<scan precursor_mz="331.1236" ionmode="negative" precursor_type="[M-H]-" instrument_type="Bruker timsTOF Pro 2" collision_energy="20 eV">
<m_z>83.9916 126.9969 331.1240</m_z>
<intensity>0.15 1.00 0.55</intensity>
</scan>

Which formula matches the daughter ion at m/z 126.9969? C4H3N2OS-
Formula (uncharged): C16H20N4O2S
Degrees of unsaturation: 9
Resolved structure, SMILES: Cc1cccc(C)c1CN(C)C(=O)NCc1nc(C(N)=O)cs1
